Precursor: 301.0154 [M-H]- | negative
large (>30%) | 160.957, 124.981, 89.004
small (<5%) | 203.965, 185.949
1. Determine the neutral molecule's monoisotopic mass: 302.0225
2. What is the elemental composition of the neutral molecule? C12H12Cl2N2O3
3. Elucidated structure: O=C1CC(NC(=O)c2cc(Cl)cc(Cl)c2O)CN1C
4. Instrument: Bruker timsTOF Pro 2
5. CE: 60 eV
6. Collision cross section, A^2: 167.2
